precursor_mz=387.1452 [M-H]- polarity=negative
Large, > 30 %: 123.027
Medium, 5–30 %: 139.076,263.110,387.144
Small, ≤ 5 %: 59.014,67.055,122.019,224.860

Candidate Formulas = C19H26F2O4S (+1.3 ppm), C22H28O2S2 (-1.5 ppm), C16H27F3O5S (-1.7 ppm), C15H31ClFN2O2PS (+2.2 ppm), C22H20N4O3 (-2.7 ppm); 59 CHNOPSFCl formulas within 5 ppm
Formula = C22H28O2S2
Precursor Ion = C22H27O2S2-
Class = Fatty Acyls / Fatty acids and conjugates
Smiles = O=C(O)CCCCC(CCSCc1ccccc1)SCc1ccccc1
Instrument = Orbitrap ID-X, MSn scans merged into one pseudo-MS2
Collision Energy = stepped or merged NCE 20/30/40/60
